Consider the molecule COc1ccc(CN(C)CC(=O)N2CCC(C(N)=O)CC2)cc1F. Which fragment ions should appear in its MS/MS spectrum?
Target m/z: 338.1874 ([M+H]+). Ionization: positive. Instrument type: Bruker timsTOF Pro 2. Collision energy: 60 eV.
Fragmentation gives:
mass int assignment
139.0560 1.00 C8H8FO+
77.0399 0.15
105.0345 0.15
96.0380 0.09
109.0458 0.06 C7H6F+
124.0326 0.05
91.0552 0.03
Ion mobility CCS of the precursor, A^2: 179.4
